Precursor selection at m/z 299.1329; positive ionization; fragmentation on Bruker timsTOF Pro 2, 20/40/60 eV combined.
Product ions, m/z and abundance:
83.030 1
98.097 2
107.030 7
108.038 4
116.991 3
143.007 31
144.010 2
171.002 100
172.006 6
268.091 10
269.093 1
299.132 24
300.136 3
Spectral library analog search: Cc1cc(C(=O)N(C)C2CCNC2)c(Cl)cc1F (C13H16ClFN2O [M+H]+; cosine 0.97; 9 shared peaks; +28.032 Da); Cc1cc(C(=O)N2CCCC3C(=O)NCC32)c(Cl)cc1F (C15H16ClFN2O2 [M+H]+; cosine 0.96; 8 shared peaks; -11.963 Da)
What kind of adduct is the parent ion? [M+H]+
Formulas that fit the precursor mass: C17H24Cl2 (+0.4 ppm), C15H20ClFN2O (+2.7 ppm), C14H20FN2O2P (+3.3 ppm); 31 CHNOPSFCl formulas within 10 ppm
Give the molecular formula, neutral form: C15H20ClFN2O
Which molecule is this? {[1-(2-chloro-4-fluoro-5-methylbenzoyl)piperidin-4-yl]methyl}(methyl)amine
Give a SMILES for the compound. CNCC1CCN(C(=O)c2cc(C)c(F)cc2Cl)CC1
